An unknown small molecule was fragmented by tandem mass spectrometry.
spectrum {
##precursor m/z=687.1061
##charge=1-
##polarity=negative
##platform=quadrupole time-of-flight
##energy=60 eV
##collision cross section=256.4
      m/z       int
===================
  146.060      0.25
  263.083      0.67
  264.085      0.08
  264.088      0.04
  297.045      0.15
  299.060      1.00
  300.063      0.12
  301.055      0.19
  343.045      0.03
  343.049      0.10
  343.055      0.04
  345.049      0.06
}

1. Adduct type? [2M-H]-
2. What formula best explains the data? C17H13ClN2O4
3. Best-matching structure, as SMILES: c1cc(C(=O)Nc2cc(Cl)cc(C(=O)O)c2)cc2c1NC(=O)CC2
